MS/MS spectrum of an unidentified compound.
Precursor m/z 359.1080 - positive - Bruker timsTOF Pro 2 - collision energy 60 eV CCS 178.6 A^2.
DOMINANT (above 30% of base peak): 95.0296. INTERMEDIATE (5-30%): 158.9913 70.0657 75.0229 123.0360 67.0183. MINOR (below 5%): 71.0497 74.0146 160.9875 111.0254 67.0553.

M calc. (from [M+H]+): 359.1080 - 1.0073 = 358.1007 Da
Only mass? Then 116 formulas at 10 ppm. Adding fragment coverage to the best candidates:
C14H17F2N4O3P +0.3 ppm, 100%
C16H15FN6OS -1.4 ppm, 100%
C15H19FN2O5S +2.4 ppm, 100%
Same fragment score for C15H19FN2O5S and C14H17F2N4O3P; reported formula C15H19FN2O5S (error +2.4 ppm, RDBE 7).
Assign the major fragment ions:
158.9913 C6H4FO2S+, loss of C9H16N2O3
95.0296 C6H4F+, loss of C9H16N2O5S
75.0229 C6H3+, loss of C9H17FN2O5S
74.0146 C6H2+, loss of C9H18FN2O5S
71.0497 C4H7O+, loss of C11H13FN2O4S
70.0657 C4H8N+, loss of C11H12FNO5S
67.0183 C4H3O+, loss of C11H17FN2O4S
Q: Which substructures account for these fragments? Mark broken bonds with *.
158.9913 *S(=O)(=O)c1ccc(F)cc1
95.0296 *c1ccc(F)cc1
75.0229 *c1ccc(*)cc1
74.0146 *c1ccc(*)cc1
Candidate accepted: CC(NS(=O)(=O)c1ccc(F)cc1)C(=O)NC1(CC(=O)O)CCC1, C15H19FN2O5S.
